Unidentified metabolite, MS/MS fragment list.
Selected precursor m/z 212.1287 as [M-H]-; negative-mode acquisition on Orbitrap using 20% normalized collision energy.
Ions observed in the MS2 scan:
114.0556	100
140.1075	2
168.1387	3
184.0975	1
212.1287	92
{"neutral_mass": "213.1365", "precursor_ion": "C11H18NO3-", "fragments": "114.0556 C5H8NO2-", "formula": "C11H19NO3", "rdbe": "3", "groups": "carboxylic acid; amide", "smiles": "CC(C)(C)CC(=O)NC1(C(=O)O)CCC1"}
